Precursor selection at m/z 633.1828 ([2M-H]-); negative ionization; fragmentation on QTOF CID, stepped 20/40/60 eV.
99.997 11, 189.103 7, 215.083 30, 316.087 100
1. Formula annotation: C14H15N5O2S
2. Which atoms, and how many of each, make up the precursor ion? C28H29N10O4S2-
3. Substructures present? alcohol; urea; benzene ring; indole
4. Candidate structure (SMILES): c12ccccc1c(CC(CO)NC(=O)Nc1nncs1)c[nH]2
